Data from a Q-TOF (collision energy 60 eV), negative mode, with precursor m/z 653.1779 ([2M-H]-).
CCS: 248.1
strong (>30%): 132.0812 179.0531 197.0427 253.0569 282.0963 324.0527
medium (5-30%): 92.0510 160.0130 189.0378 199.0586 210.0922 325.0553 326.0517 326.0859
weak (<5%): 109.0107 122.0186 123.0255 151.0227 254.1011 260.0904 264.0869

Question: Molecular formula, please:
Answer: C18H17NO3S
Question: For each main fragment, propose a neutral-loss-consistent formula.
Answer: 326.0859 C18H16NO3S-; 282.0963 C17H16NOS-; 199.0586 C13H11S-; 197.0427 C13H9S-; 189.0378 C11H9OS-; 132.0812 C9H10N-; 109.0107 C6H5S-
Question: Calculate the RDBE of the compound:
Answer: 11
Question: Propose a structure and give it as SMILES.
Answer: Cc1ccc(C(=O)N2CC(C(=O)O)C2)c(Sc2ccccc2)c1
